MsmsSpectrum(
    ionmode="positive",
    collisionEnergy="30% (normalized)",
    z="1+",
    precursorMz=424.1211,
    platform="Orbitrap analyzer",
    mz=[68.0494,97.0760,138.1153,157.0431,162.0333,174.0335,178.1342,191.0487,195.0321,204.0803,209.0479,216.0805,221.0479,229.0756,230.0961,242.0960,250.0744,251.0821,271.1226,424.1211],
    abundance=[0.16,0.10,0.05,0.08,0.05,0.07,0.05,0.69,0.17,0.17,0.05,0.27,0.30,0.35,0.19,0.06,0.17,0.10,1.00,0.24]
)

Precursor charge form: [M+H]+. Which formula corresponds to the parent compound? C18H22ClN5O3S. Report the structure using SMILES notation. CC(C)n1cnc(S(=O)(=O)N(C)C2CN(Cc3noc4ccc(Cl)cc34)C2)c1.
